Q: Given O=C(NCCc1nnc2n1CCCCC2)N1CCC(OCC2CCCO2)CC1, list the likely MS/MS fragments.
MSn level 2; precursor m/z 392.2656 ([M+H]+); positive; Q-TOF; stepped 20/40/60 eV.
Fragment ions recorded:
84.0816	3	C5H10N+
109.0641	2	C7H9O+
122.0720	4	C6H8N3+
164.1189	10	C9H14N3+
186.1494	12	C10H20NO2+
207.1249	100	C10H15N4O+
392.2665	10	C20H34N5O3+
CCS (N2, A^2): 187.7
